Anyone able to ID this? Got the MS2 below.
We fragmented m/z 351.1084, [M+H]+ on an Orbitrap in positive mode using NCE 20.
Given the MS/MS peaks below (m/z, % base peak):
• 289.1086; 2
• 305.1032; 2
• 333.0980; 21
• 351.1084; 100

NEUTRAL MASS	350.1015
PRECURSOR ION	C18H15N4O4+
FRAGMENTS	333.0980 C18H13N4O3+
NEUTRAL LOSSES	H2O (water) to 333.0980
FORMULA	C18H14N4O4
RDBE	14
GROUPS	carboxylic acid; aniline nitrogen; benzene ring; pyrimidine
SMILES	O=C(O)c1cccc(Nc2ccnc(Nc3ccccc3C(=O)O)n2)c1
